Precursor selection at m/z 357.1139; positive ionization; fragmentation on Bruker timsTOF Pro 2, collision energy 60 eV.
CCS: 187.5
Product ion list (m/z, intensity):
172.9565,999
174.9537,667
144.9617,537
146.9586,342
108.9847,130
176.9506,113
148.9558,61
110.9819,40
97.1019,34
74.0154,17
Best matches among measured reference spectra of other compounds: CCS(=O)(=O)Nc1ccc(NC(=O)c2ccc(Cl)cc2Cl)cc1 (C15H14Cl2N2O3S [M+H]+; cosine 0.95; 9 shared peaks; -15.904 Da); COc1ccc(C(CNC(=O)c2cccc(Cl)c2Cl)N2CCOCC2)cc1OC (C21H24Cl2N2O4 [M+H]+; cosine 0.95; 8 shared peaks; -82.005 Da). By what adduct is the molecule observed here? [M+H]+. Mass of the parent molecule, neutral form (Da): 356.1058. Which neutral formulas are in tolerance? C17H18F2O6 (-1.5 ppm), C17H22Cl2N2O2 (+2.2 ppm), C11H17ClN10S (+5.4 ppm), C24H17FS (+8.8 ppm), C10H21FN6O3S2 (-9.6 ppm); 111 CHNOPSFCl formulas within 10 ppm. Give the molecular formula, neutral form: C17H22Cl2N2O2. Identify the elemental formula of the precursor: C17H23Cl2N2O2+. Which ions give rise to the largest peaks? 172.9565 C7H3Cl2O+, 144.9617 C6H3Cl2+, 108.9847 C6H2Cl+. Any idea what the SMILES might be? CC(NC(=O)c1cccc(Cl)c1Cl)C(=O)NC1CCCCCC1. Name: N-cycloheptyl-2-[(2,3-dichlorophenyl)formamido]propanamide.
